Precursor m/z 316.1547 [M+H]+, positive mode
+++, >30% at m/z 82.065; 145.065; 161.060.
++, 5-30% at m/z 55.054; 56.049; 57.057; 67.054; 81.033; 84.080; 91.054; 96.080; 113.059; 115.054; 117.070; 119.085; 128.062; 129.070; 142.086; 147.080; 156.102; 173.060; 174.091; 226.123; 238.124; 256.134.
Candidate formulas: C18H21NO4 (+1.2 ppm), C11H18F5N5 (-2.6 ppm), C8H22FN7O3S (-4.6 ppm); 16 CHNOPSFCl formulas within 5 ppm
Proposed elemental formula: C18H21NO4
What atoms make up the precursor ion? C18H22NO4+
Can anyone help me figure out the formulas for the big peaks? 161.060 C10H9O2+, 147.080 C10H11O+, 145.065 C10H9O+, 129.070 C10H9+, 117.070 C9H9+, 113.059 C6H9O2+, 82.065 C5H8N+, 81.033 C5H5O+
Suggested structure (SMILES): C1CN(Cc2cc(=O)oc3cc(C)ccc23)CCC1C(=O)OC
MS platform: Orbitrap ID-X
Energy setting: NCE 60
